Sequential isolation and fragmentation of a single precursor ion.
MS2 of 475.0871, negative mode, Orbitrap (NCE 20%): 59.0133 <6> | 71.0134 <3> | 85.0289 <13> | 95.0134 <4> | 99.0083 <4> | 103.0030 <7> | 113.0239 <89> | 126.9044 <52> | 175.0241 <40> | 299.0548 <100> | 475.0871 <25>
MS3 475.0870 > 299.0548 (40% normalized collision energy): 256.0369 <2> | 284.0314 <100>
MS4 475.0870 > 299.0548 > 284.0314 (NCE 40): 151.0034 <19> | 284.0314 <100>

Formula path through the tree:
C22H19O12- -(C6H8O6)-> C16H11O6- -(CH3)-> C15H8O6-
Fragmented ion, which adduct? [M-H]-. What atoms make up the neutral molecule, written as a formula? C22H20O12. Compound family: Phenylpropanoids and polyketides > Flavonoids > Flavonoid glycosides. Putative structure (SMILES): COc1ccc(-c2cc(=O)c3c(O)cc(OC4OC(C(=O)O)C(O)C(O)C4O)cc3o2)cc1O. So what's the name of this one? DiosMetin 7-O-beta-D-Glucuronide.
